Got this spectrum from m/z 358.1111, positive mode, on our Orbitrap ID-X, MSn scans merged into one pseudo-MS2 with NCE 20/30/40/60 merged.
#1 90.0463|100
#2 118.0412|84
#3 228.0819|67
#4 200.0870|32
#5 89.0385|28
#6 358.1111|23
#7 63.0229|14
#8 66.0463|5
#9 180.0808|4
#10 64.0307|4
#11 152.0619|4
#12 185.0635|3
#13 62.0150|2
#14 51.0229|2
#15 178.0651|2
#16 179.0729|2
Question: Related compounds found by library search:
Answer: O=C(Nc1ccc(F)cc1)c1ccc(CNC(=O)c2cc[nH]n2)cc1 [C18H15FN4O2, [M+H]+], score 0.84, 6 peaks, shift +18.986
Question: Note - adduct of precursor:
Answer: [M+H]+
Question: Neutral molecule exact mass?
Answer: 357.1044
Question: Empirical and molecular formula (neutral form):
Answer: C19H17ClFN3O
Question: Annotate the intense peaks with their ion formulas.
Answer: 228.0819 C14H11FNO+, 200.0870 C13H11FN+, 185.0635 C12H8FN+, 180.0808 C13H10N+, 89.0385 C7H5+
Question: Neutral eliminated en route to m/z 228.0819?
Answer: C5H7ClN2
Question: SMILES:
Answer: Cc1nn(Cc2ccc(C(=O)Nc3ccccc3F)cc2)c(C)c1Cl
